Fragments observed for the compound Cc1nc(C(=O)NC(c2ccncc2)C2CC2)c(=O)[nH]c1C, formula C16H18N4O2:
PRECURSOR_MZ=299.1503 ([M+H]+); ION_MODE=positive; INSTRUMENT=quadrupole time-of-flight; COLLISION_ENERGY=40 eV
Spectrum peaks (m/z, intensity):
175.087:63 149.108:63 148.100:96 147.093:100 134.085:26 132.080:97 130.066:78 125.072:44 123.056:55 117.058:41 106.066:38 93.058:42 80.050:54
Collision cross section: 180.3
